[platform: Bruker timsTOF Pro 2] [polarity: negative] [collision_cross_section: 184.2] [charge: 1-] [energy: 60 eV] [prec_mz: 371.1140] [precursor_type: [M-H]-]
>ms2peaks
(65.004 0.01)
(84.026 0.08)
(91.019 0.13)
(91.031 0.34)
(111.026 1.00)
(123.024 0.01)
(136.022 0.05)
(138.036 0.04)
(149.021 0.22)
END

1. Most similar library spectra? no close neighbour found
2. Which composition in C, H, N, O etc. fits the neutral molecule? C16H16F4N4O2
3. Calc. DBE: 9
4. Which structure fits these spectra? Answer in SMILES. CCn1ncc(NC(=O)NC2CCOc3c(F)cccc32)c1C(F)(F)F
